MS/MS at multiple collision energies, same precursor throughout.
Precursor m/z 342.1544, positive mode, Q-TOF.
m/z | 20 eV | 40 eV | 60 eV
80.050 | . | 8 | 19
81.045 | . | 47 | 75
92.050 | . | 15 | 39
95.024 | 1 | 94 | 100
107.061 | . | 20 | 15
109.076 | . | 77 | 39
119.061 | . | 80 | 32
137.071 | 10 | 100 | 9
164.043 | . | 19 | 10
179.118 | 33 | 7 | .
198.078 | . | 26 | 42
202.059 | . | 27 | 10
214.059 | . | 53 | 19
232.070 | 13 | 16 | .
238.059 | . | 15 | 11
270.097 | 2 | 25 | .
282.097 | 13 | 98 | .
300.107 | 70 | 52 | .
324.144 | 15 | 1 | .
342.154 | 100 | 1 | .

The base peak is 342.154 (C15H19F3N5O+) when the collision energy is low and 95.024 (C4H3N2O+) when it is high.
Adduct: [M+H]+
Fragments: 324.144 C15H17F3N5+, 300.107 C12H13F3N5O+, 282.097 C12H11F3N5+, 270.097 C11H11F3N5+, 232.070 C9H9F3N3O+, 214.059 C9H7F3N3+, 202.059 C8H7F3N3+, 198.078 C10H8N5+
Formula: C15H18F3N5O
Smiles: n1(C(C)C)nccc1C1OCCC1Nc1ccc(C(F)(F)F)nn1
Name: N-[(2S,3S)-2-[1-(propan-2-yl)-1H-pyrazol-5-yl]oxolan-3-yl]-6-(trifluoromethyl)pyridazin-3-amine
